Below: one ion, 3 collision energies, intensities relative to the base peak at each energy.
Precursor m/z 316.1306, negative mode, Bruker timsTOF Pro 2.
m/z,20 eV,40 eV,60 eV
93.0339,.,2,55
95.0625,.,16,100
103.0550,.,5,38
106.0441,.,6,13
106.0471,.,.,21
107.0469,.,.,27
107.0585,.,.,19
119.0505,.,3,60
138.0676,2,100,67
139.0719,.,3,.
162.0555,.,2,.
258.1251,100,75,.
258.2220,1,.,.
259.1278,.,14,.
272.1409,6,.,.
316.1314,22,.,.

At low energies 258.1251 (C14H16N3O2-) dominates the spectrum; 95.0625 (C5H7N2-) does so at high energies.
1. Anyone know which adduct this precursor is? [M-H]-
2. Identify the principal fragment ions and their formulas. 258.1251 C14H16N3O2-; 138.0676 C6H8N3O-; 119.0505 C8H7O-; 103.0550 C8H7-; 95.0625 C5H7N2-; 93.0339 C6H5O-
3. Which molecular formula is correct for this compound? C16H19N3O4
4. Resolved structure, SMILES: Cc1c(C(=O)NCCc2ccc(OCC(=O)O)cc2)cnn1C
